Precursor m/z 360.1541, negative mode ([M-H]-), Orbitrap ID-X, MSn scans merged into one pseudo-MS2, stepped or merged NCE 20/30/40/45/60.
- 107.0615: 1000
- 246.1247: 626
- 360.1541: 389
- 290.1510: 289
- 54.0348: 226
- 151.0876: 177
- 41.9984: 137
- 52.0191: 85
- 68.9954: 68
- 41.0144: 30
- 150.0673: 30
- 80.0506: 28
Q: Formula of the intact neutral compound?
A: C16H22F3N3O3
Q: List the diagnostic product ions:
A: 41.9984 = cyanate
Q: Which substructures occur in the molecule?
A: amide; alcohol; pyrazole; trifluoromethyl
Q: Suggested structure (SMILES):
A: CC1Cc2c(C(=O)NC3CCC(O)(C(F)(F)F)CC3)n[nH]c2C(C)O1
